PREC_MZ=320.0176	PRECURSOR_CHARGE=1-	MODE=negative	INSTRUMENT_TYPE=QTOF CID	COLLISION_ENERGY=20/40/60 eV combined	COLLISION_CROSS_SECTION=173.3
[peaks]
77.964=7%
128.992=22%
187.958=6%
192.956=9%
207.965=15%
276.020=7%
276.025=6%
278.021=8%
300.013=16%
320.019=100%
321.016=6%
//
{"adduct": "[M-H]-", "formula": "C12H13ClFNO4S", "smiles": "O=C(O)C1CCN(S(=O)(=O)c2c(F)cccc2Cl)CC1"}
